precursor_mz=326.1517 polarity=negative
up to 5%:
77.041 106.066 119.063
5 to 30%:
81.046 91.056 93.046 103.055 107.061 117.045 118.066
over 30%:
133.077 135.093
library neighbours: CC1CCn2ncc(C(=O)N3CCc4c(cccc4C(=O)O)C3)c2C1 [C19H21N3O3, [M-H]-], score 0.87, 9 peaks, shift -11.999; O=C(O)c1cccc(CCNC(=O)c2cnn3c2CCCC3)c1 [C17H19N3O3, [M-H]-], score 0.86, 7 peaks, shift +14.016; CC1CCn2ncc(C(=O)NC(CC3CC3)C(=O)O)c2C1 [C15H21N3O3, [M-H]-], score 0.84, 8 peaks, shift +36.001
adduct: [M-H]-
neutral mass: 327.1583
formula: C18H21N3O3
precursor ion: C18H20N3O3-
fragments: 135.093 C8H11N2-; 133.077 C8H9N2-; 117.045 C7H5N2-; 91.056 C7H7-; 81.046 C4H5N2-
smiles: CC1CCn2ncc(C(=O)NC(Cc3ccccc3)C(=O)O)c2C1
instrument: Bruker timsTOF Pro 2
collision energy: 60 eV
ccs: 179.1
